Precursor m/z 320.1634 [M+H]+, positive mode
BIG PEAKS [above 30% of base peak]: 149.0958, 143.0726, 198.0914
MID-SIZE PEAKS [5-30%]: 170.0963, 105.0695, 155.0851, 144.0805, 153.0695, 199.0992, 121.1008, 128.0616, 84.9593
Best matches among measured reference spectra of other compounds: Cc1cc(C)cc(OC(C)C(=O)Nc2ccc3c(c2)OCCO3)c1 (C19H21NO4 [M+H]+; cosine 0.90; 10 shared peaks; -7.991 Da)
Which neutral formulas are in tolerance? C21H21NO2 (-3.5 ppm), C12H23FN5O2P (-3.8 ppm), C14H26NO5P (+4.0 ppm), C19H20F3N (+4.2 ppm); 15 CHNOPSFCl formulas within 5 ppm
Provide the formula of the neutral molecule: C21H21NO2
Fragmentation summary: 198.0914 C13H12NO+, 170.0963 C12H12N+, 149.0958 C10H13O+, 143.0726 C10H9N+, 105.0695 C8H9+
Proposed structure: Cc1ccc(OC(C)C(=O)Nc2ccc3ccccc3c2)c(C)c1
Name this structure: 2-(2,4-dimethylphenoxy)-N-(2-naphthyl)propanamide
Which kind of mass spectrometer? Orbitrap ID-X
Which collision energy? stepped or merged NCE 20/30/60
